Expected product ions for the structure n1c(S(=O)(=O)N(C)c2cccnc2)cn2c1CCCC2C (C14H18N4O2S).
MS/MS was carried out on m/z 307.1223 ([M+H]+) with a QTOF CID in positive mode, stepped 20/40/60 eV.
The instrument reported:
307.1228 100
107.0605 77
199.0543 31
96.0810 30
137.1074 13
151.0870 11
79.0415 11
135.0919 10
136.0995 9
80.0489 5
243.1607 3
155.0639 3
79.0541 2
Collision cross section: 172.1
